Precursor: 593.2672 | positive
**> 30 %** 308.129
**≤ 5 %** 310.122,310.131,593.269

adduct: [2M+Na]+
formula: C14H23NO3S
precursor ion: C28H46N2NaO6S2+
instrument: Bruker timsTOF Pro 2
collision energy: stepped 20/40/60 eV
ccs: 259.6
